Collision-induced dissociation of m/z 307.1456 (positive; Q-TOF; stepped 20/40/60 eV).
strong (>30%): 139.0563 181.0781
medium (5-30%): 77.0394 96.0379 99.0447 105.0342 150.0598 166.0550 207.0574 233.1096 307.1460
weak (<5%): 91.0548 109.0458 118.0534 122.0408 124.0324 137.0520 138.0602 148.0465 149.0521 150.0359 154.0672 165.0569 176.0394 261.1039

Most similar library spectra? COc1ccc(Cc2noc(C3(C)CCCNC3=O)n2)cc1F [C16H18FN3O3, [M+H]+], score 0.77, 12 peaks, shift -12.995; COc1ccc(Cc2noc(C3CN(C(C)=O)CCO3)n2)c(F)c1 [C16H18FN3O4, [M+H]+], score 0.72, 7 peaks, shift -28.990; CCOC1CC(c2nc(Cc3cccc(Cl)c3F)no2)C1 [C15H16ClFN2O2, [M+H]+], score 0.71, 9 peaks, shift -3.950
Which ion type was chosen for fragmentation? [M+H]+
Molecular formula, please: C16H19FN2O3
Canonical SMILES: CCOC1CC(c2nc(Cc3ccc(OC)c(F)c3)no2)C1
Structure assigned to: 5-(3-ethoxycyclobutyl)-3-[(3-fluoro-4-methoxyphenyl)methyl]-1,2,4-oxadiazole
